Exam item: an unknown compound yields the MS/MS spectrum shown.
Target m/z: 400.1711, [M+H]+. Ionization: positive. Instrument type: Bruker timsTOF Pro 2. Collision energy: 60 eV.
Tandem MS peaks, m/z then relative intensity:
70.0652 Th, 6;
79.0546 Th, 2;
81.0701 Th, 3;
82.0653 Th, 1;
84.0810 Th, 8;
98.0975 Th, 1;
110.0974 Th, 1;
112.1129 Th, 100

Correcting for [M+H]+, the parent compound comes out at 400.1711 - 1.0073 = 399.1638 Da.
Formula: C18H26FN3O4S, +2.6 ppm, RDBE 7 (one of 106 candidates at 10 ppm).
Main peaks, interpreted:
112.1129 C7H14N+, loss of C11H13FN2O4S
84.0810 C5H10N+, loss of C13H17FN2O4S; tetrahydropyridinium (piperidine type)
81.0701 C6H9+, loss of C12H18FN3O4S
70.0652 C4H8N+, loss of C14H19FN2O4S
Parts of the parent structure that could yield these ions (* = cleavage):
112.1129 *CC1CCCCN1C
70.0652 *CCCN(*)C
Spectrum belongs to 3-fluoro-5-({4-[(1-methylpiperidin-2-yl)methyl]piperazin-1-yl}sulfonyl)benzoic acid (C18H26FN3O4S); structure given as CN1CCCCC1CN1CCN(S(=O)(=O)c2cc(F)cc(C(=O)O)c2)CC1.
